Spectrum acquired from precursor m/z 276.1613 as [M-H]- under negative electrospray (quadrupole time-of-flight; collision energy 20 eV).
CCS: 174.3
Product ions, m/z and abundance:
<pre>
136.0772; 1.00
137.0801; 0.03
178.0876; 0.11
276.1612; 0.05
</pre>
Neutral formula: C16H23NO3
Substructure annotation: amide, alcohol, benzene ring
Can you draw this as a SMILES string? O=C(CC1(O)CCCCC1)Nc1ccc(CCO)cc1
